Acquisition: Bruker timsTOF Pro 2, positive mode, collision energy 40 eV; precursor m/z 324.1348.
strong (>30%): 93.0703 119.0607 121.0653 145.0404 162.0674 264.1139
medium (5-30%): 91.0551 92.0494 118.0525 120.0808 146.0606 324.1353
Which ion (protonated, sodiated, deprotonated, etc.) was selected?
[M+H]+
Molecular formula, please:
C18H17N3O3
Compound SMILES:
Cc1ccccc1C(CC(=O)O)NC(=O)c1ccc2[nH]ncc2c1
